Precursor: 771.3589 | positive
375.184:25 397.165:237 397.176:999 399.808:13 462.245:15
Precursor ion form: [2M+Na]+. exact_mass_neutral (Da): 374.1842. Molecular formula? C20H26N2O5. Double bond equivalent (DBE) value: 9. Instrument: Bruker timsTOF Pro 2. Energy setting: 20 eV. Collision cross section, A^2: 266.7.
